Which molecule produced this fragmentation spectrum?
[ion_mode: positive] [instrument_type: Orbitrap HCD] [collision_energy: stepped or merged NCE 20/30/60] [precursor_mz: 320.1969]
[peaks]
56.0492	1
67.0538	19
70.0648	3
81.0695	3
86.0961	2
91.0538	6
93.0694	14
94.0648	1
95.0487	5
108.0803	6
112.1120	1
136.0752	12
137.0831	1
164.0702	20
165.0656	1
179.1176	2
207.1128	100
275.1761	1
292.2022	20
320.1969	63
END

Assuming [M+H]+, what neutral mass results? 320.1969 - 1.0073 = 319.1896 Da.
Neutral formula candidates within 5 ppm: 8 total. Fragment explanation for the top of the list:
C17H25N3O3 +0.1 ppm, 100%
C10H25N9OS -2.0 ppm, 90%
C12H26ClN7O +2.8 ppm, 90%
Note: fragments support C17H25N3O3 best. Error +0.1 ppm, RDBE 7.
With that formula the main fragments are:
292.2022 C16H26N3O2+, loss of carbon monoxide (CO)
207.1128 C11H15N2O2+, loss of C6H11NO
164.0702 C9H10NO2+, loss of C8H16N2O
93.0694 C7H9+, loss of C10H17N3O3
67.0538 C5H7+, loss of C12H19N3O3
Confirmed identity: 4-[2-hydroxy-6-(propan-2-yl)pyridine-4-carbonyl]-3-(2-methylpropyl)piperazin-2-one, C17H25N3O3, CC(C)CC1C(=O)NCCN1C(=O)c1cc(C(C)C)[nH]c(=O)c1
Other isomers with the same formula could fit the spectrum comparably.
